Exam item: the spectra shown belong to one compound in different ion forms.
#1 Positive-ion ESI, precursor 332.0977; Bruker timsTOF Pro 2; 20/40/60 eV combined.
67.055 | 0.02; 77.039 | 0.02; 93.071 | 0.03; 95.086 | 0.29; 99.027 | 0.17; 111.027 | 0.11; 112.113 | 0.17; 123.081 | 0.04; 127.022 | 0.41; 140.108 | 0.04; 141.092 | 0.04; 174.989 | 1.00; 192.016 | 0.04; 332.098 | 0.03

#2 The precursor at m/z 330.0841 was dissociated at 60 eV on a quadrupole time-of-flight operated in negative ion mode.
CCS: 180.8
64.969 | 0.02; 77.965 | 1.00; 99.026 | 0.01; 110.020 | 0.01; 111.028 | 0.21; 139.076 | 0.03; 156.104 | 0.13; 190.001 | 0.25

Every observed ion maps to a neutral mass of 331.0904 from 332.0977 as [M+H]+, 331.0914 from 330.0841 as [M-H]-.
Give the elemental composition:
C14H21NO4S2
Peak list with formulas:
from the [M+H]+ precursor, 174.989 C6H7O2S2+, 112.113 C7H14N+, 111.027 C6H7S+, 99.027 C5H7S+, 95.086 C7H11+
Suggested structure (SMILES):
O=C(O)C1CCC(CNS(=O)(=O)c2cc(C)c(C)s2)CC1
